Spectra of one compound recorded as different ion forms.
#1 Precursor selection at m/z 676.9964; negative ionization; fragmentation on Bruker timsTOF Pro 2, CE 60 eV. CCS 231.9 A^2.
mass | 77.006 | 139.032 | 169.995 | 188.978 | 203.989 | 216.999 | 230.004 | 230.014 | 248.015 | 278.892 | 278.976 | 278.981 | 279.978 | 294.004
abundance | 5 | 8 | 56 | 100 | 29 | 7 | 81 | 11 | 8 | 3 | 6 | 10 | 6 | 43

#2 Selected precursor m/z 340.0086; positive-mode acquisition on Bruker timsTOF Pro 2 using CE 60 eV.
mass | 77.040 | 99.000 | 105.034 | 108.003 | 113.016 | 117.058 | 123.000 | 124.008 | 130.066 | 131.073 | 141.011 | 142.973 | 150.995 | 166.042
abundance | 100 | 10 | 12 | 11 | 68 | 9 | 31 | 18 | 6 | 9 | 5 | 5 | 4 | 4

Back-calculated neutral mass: 339.0018 from 676.9964 as [2M-H]-; 339.0013 from 340.0086 as [M+H]+.
- What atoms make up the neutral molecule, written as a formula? C11H14ClNO5S2
- Fragment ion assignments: from the [2M-H]- precursor, 248.015 C9H11ClNO3S-, 230.004 C9H9ClNO2S-, 203.989 C7H7ClNO2S-, 188.978 C7H6ClO2S-, 169.995 C3H8NO3S2-
- Structure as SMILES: C(C[S+](C)[O-])NS(=O)(=O)c1cc(Cl)cc(C(=O)O)c1C
- Name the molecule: 5-chloro-3-[(2-methanesulfinylethyl)sulfamoyl]-2-methylbenzoic acid
